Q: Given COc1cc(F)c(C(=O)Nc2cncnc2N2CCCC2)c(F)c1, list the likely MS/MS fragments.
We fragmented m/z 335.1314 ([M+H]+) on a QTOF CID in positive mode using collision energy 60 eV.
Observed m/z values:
95.0281|150 C6H4F+, 109.0638|405, 121.0514|269 C5H5N4+, 135.0669|640 C6H7N4+, 136.0747|264, 149.0461|228 C6H5N4O+, 171.0255|1000 C8H5F2O2+, 182.0417|155
Collision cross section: 177.3
